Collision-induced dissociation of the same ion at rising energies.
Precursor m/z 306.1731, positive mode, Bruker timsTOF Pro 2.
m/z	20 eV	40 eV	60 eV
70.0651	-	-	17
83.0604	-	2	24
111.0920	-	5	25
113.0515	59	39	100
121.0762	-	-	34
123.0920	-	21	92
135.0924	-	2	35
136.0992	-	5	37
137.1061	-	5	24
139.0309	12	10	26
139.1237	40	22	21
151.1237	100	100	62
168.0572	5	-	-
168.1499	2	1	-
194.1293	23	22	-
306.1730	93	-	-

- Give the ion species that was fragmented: [M+H]+
- Which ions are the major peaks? 194.1293 C10H16N3O+; 139.1237 C8H15N2+; 139.0309 C6H4FN2O+; 137.1061 C8H13N2+; 123.0920 C7H11N2+; 121.0762 C7H9N2+; 113.0515 C5H6FN2+; 111.0920 C6H11N2+
- Based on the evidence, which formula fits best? C15H20FN5O
- Putative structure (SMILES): CCc1nn(C)c(CC)c1CNC(=O)Nc1ccncc1F
- Which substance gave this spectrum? 3-[(3,5-diethyl-1-methyl-1H-pyrazol-4-yl)methyl]-1-(3-fluoropyridin-4-yl)urea
